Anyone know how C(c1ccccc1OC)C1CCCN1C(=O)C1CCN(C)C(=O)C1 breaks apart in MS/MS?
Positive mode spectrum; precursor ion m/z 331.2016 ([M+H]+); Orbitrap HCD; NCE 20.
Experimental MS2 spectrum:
strong (>30%): 140.0704 [C7H10NO2+] 331.2019 [C19H27N2O3+]
medium (5-30%): 121.0647 [C8H9O+] 126.0910 [C7H12NO+] 192.1382 [C12H18NO+]
weak (<5%): 169.1334 [C9H17N2O+] 223.1440 [C12H19N2O2+]
